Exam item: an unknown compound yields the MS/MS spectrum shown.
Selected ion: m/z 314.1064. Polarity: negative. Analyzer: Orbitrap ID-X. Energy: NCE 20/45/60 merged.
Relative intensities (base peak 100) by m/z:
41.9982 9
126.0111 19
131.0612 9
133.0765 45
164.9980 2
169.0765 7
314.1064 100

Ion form [M-H]-; neutral M computed as 314.1064 + 1.0073 = 315.1137.
Accurate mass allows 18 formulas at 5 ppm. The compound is C17H18ClN3O (-0.5 ppm, 10 rings plus double bonds).
So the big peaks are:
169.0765 C11H9N2-, loss of C6H8ClNO
133.0765 C8H9N2-, loss of C9H8ClNO
131.0612 C8H7N2-, loss of C9H10ClNO
126.0111 C6H5ClN-, loss of C11H12N2O
41.9982 CNO-, loss of C16H17ClN2; cyanate
Here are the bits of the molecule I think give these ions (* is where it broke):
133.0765 *NN=C(C)c1ccccc1
131.0612 *NN=C(C)c1ccccc1
126.0111 *Nc1cccc(Cl)c1
Annotation: CC(=NNC(=O)C(C)Nc1cccc(Cl)c1)c1ccccc1, C17H18ClN3O
